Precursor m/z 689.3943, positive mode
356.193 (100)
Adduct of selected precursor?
[2M+Na]+
Monoisotopic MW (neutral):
333.2028
Give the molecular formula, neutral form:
C16H26F3N3O
Which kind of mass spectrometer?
Bruker timsTOF Pro 2
Energy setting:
40 eV
Collision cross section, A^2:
268.0
